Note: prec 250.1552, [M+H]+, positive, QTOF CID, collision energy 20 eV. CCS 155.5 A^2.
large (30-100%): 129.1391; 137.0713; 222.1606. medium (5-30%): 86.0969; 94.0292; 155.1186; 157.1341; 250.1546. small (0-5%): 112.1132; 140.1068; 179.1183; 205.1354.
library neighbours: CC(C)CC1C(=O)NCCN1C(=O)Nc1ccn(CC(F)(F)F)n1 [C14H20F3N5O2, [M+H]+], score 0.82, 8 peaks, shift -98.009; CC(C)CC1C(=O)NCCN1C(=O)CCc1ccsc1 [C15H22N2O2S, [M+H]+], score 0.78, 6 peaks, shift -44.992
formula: C13H19N3O2
fragments: 222.1606 C12H20N3O+, 137.0713 C7H9N2O+, 129.1391 C7H17N2+
smiles: CCCC1(C)C(=O)NCCN1C(=O)c1ccc[nH]1
